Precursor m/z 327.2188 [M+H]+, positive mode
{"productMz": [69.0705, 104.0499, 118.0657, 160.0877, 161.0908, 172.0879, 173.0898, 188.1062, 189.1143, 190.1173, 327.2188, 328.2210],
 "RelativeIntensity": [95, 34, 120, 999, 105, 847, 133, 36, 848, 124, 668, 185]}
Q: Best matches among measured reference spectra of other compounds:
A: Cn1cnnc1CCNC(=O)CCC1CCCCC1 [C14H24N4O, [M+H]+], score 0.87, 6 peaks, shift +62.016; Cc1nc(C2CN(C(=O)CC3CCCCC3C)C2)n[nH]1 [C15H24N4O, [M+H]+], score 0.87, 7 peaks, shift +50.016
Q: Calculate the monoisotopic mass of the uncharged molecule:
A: 326.2107
Q: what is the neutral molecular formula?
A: C19H26N4O
Q: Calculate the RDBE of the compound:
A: 9
Q: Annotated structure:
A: Cn1c(CNC(=O)C2CCCCCCC2)nnc1-c1ccccc1
Q: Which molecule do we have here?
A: N-[(4-methyl-5-phenyl-4H-1,2,4-triazol-3-yl)methyl]cyclooctanecarboxamide
Q: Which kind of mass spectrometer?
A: Bruker timsTOF Pro 2
Q: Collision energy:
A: 40 eV
Q: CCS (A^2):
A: 188.3
